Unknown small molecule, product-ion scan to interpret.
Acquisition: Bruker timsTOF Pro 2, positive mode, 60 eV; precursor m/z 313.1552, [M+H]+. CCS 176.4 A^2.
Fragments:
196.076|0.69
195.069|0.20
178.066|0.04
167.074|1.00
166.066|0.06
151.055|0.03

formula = C18H20N2O3
smiles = O1CCC(O)(CNC(=O)c2ccccc2Nc2ccccc2)C1
